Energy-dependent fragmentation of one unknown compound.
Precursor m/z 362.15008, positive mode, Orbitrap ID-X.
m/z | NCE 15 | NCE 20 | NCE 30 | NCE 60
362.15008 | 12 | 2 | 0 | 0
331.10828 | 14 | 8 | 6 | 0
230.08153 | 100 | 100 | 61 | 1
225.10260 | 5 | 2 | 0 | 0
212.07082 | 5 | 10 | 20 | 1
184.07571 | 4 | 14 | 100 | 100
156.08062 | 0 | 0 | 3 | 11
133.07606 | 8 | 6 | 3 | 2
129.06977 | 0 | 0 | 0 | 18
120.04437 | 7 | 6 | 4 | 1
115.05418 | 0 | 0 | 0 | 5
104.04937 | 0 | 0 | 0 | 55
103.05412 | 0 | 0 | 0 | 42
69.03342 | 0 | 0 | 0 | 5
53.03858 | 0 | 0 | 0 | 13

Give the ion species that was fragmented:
[M+H]+
Which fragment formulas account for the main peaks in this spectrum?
331.10828 C20H15N2O3+, 212.07082 C13H10NO2+, 184.07571 C12H10NO+, 156.08062 C11H10N+, 104.04937 C7H6N+
What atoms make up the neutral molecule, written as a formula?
C21H19N3O3
Enter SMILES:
CNC(=O)c1cccc(NC(=O)c2nc(-c3ccccc3)oc2C2CC2)c1
